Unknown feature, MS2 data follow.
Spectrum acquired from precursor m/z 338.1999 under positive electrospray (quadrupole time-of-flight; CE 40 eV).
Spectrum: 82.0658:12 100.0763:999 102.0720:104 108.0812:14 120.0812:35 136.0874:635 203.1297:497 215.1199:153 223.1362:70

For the [M+H]+ case the neutral comes to 338.1999 - 1.0073 = 337.1926 Da.
Only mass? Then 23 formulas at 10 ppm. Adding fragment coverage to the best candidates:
C18H28ClN3O +1.6 ppm, 93%
C17H28N3O2P +2.1 ppm, 96%
C16H27N5OS -3.0 ppm, 93%
C16H24FN5O2 +3.6 ppm, 100%
C19H23N5O +7.0 ppm, 96%
Peak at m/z 102.0720: consistent with C5H9FN+ from C16H24FN5O2, impossible for C19H23N5O.
Note: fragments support C16H24FN5O2 best. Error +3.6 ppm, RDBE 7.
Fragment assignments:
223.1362 C11H16FN4+, loss of C5H9NO2
215.1199 C10H16FN2O2+, loss of C6H9N3
203.1297 C11H15N4+, loss of C5H10FNO2
136.0874 C7H10N3+, loss of C9H15FN2O2
120.0812 C8H10N+, loss of C8H15FN4O2
102.0720 C5H9FN+, loss of C11H16N4O2
100.0763 C5H10NO+, loss of C11H15FN4O; methylene-morpholinium
Structure: Cc1nnc(CN2CC(F)CC2C(=O)N2CCOCC2)n1C1CC1 (C16H24FN5O2).
